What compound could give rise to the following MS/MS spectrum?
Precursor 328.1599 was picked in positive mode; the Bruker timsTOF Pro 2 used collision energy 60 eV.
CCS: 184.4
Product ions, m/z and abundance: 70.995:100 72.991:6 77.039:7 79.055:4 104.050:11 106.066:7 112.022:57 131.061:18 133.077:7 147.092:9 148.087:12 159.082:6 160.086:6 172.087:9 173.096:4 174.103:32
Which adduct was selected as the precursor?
[M+H]+
Assigned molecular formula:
C17H21N5S
SMILES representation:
Cc1cc(C)c(C#N)c(N2CCN(Cc3csc(C)n3)CC2)n1
